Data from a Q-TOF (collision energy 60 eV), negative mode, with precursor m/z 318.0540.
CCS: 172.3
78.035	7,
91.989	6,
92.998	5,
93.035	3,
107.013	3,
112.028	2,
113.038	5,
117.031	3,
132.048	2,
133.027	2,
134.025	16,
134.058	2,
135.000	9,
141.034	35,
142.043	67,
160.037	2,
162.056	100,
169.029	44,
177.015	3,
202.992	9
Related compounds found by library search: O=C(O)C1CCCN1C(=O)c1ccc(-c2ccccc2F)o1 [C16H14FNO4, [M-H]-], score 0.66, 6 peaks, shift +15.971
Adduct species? [M-H]-
Identify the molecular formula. C16H14ClNO4
Annotated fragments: 169.029 C11H5O2-; 162.056 C9H8NO2-; 141.034 C10H5O-
Substance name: (2R)-1-[5-(2-chlorophenyl)furan-2-carbonyl]pyrrolidine-2-carboxylic acid
Translate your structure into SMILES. O=C(O)C1CCCN1C(=O)c1ccc(-c2ccccc2Cl)o1
